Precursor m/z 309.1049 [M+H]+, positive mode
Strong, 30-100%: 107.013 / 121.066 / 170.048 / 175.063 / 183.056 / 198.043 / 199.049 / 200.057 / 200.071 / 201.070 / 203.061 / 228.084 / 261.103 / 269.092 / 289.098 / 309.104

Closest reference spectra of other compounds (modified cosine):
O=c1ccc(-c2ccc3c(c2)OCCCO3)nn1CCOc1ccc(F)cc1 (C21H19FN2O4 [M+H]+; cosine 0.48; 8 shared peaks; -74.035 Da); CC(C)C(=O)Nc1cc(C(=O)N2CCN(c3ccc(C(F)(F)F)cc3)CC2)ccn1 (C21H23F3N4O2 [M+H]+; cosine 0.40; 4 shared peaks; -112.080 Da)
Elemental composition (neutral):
C15H14F2N2O3
Exercise: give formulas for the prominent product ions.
289.098 C15H14FN2O3+; 203.061 C11H8FN2O+; 200.057 C11H8N2O2+; 199.049 C11H7N2O2+; 198.043 C11H6N2O2+
Proposed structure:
O=c1ccc(-c2ccc3c(c2)OCCCO3)nn1CC(F)F
Instrument:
Bruker timsTOF Pro 2
CE:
40 eV
CCS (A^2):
171.0
